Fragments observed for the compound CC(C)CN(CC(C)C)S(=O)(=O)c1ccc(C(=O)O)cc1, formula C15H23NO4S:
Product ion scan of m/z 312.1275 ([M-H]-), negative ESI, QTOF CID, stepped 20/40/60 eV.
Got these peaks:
268.1381 [1.000](C14H22NO2S-) 139.9940 [0.563](C6H4O2S-) 312.1282 [0.337](C15H22NO4S-) 76.0320 [0.206](C6H4-) 192.1068 [0.089](C8H18NO2S-) 64.9703 [0.051](HO2S-) 63.9626 [0.041](O2S-) 212.0754 [0.029](C10H14NO2S-)
Collision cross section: 182.6
